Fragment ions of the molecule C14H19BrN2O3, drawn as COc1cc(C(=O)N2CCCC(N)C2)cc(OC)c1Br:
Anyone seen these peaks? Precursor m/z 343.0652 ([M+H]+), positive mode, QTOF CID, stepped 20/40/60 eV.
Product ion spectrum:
108.0578:7 154.9498:15 156.9289:4 169.9368:7 184.9240:11 186.9757:9 199.9473:16 214.9708:17 242.9657:100 326.0394:31 343.0657:29
